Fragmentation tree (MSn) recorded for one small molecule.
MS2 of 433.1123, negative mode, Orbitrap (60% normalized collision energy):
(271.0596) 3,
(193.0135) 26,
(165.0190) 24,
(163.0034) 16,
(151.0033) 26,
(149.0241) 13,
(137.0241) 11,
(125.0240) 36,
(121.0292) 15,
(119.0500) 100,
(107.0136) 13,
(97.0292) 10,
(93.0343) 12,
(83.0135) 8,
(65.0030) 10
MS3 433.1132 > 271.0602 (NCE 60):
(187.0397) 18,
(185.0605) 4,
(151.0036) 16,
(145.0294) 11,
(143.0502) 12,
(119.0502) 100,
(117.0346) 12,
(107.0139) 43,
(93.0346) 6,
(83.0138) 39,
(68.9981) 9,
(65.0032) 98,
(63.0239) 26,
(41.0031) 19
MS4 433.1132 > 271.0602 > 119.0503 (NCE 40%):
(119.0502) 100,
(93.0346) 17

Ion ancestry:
C21H21O10- -(C6H10O5)-> C15H11O5- -(C7H4O4)-> C8H7O-
ADDUCT: [M-H]-
FORMULA: C21H22O10
SMILES: O=C1CC(c2ccc(O)cc2)Oc2cc(O)c(C3OC(CO)C(O)C(O)C3O)c(O)c21
NAME: Naringenin-6-C-glucoside
